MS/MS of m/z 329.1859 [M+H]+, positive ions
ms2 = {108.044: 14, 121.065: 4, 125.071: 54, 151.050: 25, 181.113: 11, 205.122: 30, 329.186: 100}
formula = C19H24N2O3
precursor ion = C19H25N2O3+
rdbe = 9
smiles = CC(=NNC(=O)c1cc(C(C)C)cc(C(C)C)c1O)c1ccco1
instrument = Orbitrap ID-X
collision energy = NCE 20
